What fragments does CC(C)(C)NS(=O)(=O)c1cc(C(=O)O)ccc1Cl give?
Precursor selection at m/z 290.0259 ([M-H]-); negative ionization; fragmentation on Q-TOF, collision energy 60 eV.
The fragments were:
136.0448[6] = C4H10NO2S-
136.0415[6]
63.9627[100] = O2S-
